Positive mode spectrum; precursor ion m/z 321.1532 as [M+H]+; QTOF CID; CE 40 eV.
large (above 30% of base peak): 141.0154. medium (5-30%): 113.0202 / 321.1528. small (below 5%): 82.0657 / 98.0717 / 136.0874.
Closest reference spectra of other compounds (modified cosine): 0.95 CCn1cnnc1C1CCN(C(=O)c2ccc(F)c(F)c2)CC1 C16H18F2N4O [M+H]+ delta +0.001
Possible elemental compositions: C16H18F2N4O (+3.3 ppm), C15H22F2O5 (+7.5 ppm), C13H24F4O2S (+8.2 ppm); 34 CHNOPSFCl formulas within 10 ppm
Which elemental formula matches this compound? C16H18F2N4O
For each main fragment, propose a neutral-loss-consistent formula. 141.0154 C7H3F2O+; 113.0202 C6H3F2+
Can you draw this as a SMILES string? O=C(c1cc(F)ccc1F)N1CCC(c2nncn2CC)CC1
